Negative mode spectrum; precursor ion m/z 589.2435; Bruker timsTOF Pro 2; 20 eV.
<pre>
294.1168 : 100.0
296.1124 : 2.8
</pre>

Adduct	[2M-H]-
Formula	C15H21NO3S
Precursor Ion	C30H41N2O6S2-
Fragments	294.1168 C15H20NO3S-
